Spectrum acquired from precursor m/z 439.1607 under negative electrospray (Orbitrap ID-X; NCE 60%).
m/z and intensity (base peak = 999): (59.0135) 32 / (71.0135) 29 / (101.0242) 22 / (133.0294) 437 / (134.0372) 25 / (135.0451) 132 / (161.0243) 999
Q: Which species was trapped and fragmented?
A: [M-H]-
Q: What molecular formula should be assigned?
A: C21H28O10
Q: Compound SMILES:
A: Oc1cc(C=CC(=O)OC2C(OC3CCCCC3O)OC(CO)C(O)C2O)ccc1O
Q: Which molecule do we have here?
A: Grandidentoside
